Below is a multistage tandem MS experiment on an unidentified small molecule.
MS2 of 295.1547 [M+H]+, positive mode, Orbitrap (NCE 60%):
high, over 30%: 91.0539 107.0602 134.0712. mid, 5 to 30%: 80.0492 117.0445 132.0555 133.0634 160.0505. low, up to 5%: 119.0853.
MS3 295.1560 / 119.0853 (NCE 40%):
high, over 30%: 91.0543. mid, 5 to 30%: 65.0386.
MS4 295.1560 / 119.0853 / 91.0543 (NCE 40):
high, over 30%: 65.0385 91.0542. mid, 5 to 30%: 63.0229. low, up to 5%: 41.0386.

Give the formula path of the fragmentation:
C17H19N4O+, minus C8H8N4O gives C9H11+, minus C2H4 gives C7H7+
1. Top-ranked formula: C17H18N4O
2. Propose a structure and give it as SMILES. CC(CNC(=O)Nc1ccc2[nH]ncc2c1)c1ccccc1
